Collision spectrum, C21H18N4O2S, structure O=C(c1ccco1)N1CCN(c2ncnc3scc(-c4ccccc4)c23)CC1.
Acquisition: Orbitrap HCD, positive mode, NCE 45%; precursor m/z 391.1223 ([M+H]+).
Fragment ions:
    95.013 100 C5H3O2+
    254.075 90 C14H12N3S+
    164.070 45 C9H10NO2+
    138.055 34 C7H8NO2+
    149.023 12
    391.122 8 C21H19N4O2S+
    348.079 4 C19H14N3O2S+
    280.090 3 C16H14N3S+
